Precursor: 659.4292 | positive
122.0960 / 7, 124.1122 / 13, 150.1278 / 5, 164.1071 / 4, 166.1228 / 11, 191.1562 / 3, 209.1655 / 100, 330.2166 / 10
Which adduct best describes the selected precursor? [2M+H]+. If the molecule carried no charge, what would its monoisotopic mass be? 329.2103. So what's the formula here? C19H27N3O2. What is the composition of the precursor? C38H55N6O4+. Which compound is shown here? 2-[(2-acetyl-octahydro-1H-isoindol-4-yl)amino]-N-phenylpropanamide. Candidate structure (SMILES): CC(=O)N1CC2CCCC(NC(C)C(=O)Nc3ccccc3)C2C1. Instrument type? Bruker timsTOF Pro 2. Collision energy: 60 eV. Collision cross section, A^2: 248.8.
